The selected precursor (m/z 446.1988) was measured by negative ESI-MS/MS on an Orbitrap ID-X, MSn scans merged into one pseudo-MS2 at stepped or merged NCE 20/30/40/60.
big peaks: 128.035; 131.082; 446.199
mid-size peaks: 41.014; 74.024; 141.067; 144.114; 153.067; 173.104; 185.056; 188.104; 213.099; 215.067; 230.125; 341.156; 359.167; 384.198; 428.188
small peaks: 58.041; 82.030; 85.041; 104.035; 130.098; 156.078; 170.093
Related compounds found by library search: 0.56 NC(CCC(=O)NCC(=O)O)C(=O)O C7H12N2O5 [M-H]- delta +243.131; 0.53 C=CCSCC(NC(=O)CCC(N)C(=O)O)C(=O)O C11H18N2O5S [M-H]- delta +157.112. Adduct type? [M-H]-. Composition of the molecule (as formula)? C16H29N7O8. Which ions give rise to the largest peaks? 215.067 C8H11N2O5-, 213.099 C8H13N4O3-, 185.056 C7H9N2O4-, 153.067 C7H9N2O2-, 144.114 C6H14N3O-, 141.067 C6H9N2O2-, 131.082 C5H11N2O2-, 128.035 C5H6NO3-. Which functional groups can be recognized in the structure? carboxylic acid; amide; alcohol; primary amine; guanidine. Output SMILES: NC(N)=NCCCC(N)C(=O)NCC(=O)NC(CCC(=O)O)C(=O)NC(CO)C(=O)O. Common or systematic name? Arg-gly-glu-ser.
